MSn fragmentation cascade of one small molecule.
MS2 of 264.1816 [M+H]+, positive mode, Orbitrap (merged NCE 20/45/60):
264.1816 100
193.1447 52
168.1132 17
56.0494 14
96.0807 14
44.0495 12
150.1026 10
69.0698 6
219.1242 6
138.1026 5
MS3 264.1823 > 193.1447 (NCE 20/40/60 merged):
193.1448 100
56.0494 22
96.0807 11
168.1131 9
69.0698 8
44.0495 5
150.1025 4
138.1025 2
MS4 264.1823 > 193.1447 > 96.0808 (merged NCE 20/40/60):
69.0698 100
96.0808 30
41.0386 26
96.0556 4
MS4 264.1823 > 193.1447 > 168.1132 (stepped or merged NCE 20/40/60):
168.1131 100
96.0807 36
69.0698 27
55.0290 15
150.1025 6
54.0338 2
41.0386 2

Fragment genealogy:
C13H22N5O+ -(C3H5NO)-> C10H17N4+
Provide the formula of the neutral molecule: C13H21N5O. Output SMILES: CCNC(=O)N1CCn2c(nnc2C2CCCC2)C1. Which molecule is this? 3-cyclopentyl-N-ethyl-5H,6H,7H,8H-[1,2,4]triazolo[4,3-a]pyrazine-7-carboxamide.
